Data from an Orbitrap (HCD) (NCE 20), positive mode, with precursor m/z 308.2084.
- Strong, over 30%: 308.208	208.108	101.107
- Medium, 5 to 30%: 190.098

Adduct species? [M+H]+. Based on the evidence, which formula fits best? C15H25N5O2. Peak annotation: 208.108 C10H14N3O2+; 190.098 C10H12N3O+; 101.107 C5H13N2+. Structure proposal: COc1nccc(C(=O)NCC(C)(C)N2CCN(C)CC2)n1.
